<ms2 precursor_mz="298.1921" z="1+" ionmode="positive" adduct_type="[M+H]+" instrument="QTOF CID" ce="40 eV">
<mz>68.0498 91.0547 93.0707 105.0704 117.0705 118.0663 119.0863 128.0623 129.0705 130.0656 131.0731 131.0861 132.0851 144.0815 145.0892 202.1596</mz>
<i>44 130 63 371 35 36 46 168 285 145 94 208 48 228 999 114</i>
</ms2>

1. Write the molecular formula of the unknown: C18H23N3O
2. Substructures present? amide, benzene ring, imidazole
3. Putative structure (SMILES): N(CC(C)C)(C(=O)c1ccc(Cn2ccnc2)cc1)C1CC1
